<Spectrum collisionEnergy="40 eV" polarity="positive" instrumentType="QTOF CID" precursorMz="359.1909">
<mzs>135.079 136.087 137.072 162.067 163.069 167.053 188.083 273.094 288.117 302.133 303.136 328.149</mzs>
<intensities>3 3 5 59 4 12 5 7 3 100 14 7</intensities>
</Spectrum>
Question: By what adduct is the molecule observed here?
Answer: [M+H]+
Question: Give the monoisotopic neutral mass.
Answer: 358.1827
Question: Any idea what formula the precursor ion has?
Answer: C19H27N4OS+
Question: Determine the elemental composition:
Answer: C19H26N4OS
Question: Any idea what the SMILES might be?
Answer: CCCc1cc(C(=O)Nc2ccc(N3CCN(C)CC3)nc2)sc1C
